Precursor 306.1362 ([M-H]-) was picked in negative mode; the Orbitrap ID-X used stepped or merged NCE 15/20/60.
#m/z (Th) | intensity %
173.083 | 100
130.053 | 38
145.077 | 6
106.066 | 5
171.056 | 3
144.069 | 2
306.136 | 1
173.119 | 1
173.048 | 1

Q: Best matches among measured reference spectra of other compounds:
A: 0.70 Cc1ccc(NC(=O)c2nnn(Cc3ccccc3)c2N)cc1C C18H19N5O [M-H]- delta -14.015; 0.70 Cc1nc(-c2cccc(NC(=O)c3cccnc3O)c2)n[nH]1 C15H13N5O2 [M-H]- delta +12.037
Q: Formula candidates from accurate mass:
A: C17H17N5O (+0.5 ppm), C9H21N7O3S (+2.7 ppm), C12H17F4N5 (+4.8 ppm); 12 CHNOPSFCl formulas within 5 ppm
Q: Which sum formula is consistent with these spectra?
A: C17H17N5O
Q: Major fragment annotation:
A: 173.083 C9H9N4-; 130.053 C8H6N2-; 106.066 C7H8N-
Q: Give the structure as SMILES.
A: Cc1cn(-c2ccc(NC(=O)Nc3ccccc3C)cc2)nn1
Q: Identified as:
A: DDX3-IN-1
